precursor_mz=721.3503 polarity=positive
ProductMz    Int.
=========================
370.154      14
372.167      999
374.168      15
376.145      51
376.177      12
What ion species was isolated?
[2M+Na]+
Elemental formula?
C21H23N3O2
Instrument:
Bruker timsTOF Pro 2
CE:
60 eV
CCS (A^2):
266.1
